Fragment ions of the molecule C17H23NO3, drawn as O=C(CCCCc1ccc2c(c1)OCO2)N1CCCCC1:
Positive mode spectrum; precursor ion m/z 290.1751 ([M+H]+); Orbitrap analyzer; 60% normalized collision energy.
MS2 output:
large: [69.0695,86.0960,112.0753,131.0488]
medium: [41.0384,84.0804,103.0538,133.0644,135.0437,161.0594,168.1380]
small: [70.0648,91.0539,105.0695,107.0487,119.0851,147.0801]
